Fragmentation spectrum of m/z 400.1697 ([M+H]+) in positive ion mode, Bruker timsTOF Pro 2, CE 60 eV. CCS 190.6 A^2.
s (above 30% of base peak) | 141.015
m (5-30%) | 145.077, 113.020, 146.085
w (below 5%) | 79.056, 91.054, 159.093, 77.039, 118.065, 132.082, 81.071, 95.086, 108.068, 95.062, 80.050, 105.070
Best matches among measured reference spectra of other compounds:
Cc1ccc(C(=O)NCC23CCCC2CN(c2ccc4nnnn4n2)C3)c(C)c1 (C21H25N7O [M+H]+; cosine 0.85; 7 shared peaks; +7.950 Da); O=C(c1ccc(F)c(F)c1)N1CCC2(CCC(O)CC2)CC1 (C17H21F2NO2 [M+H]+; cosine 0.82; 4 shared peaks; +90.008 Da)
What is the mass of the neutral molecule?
399.1619
Predicted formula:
C19H19F2N7O
Which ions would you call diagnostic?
77.039 = phenyl
Identify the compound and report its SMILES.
O=C(NCC12CCCC1CN(c1ccc3nnnn3n1)C2)c1c(F)cccc1F
